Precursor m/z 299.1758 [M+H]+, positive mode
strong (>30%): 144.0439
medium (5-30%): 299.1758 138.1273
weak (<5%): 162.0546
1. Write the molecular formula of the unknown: C18H22N2O2
2. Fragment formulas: 144.0439 C9H6NO+, 138.1273 C9H16N+
3. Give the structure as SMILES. O=C(NCC1CCOC2(CCC2)C1)c1cc2ccccn2c1
4. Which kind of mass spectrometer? Orbitrap ID-X
5. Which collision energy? NCE 20%
